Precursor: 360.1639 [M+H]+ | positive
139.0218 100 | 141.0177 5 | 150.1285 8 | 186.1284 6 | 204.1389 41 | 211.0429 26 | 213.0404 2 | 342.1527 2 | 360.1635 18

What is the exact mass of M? 359.1555
Give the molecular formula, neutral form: C20H25NO3S
Substructures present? amide; sulfone; benzene ring
Structure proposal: CCc1cccc(CC)c1NC(=O)CCS(=O)(=O)c1ccc(C)cc1
Instrument: Bruker timsTOF Pro 2
Collision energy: 20 eV
CCS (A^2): 187.1
